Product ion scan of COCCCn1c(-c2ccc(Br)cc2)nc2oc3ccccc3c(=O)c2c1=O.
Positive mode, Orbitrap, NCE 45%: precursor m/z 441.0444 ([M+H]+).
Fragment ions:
High: 45.0333,73.0644,368.9868. Mid: 409.0183,302.0687,206.0446,188.0339,383.0027,380.9868. Low: 441.0457,53.0019.
